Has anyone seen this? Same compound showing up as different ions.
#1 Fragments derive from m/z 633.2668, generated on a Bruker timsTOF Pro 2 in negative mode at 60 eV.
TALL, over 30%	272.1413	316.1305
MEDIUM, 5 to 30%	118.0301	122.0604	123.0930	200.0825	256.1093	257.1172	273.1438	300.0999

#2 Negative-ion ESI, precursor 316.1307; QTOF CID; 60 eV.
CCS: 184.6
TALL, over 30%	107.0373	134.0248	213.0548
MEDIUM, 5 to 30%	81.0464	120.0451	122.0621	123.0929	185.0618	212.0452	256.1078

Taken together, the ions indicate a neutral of 317.1370 from 633.2668 as [2M-H]-, 317.1380 from 316.1307 as [M-H]-.
formula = C16H19N3O4
fragments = from the [2M-H]- precursor, 316.1305 C16H18N3O4-; 272.1413 C15H18N3O2-; 256.1093 C14H14N3O2-; 123.0930 C7H11N2-; 118.0301 C7H4NO-
smiles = COc1cc(NC(=O)c2cn(C(C)C)nc2C)ccc1C(=O)O
